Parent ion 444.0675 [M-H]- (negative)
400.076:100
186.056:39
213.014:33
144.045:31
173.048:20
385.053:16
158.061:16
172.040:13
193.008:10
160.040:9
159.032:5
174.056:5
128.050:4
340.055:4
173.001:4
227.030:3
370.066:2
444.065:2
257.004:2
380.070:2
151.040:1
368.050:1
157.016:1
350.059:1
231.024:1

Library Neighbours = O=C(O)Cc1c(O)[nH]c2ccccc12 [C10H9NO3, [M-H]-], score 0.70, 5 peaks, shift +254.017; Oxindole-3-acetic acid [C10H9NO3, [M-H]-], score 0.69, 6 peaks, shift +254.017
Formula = C20H13F6NO4
Rdbe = 12
Name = PROTAC ERRalpha ligand 2
Smiles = c1(OC)cc(C=C(C#N)C(=O)O)ccc1OCc1ccc(C(F)(F)F)cc1C(F)(F)F
Instrument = Orbitrap ID-X
Collision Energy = NCE 15/20/60 merged
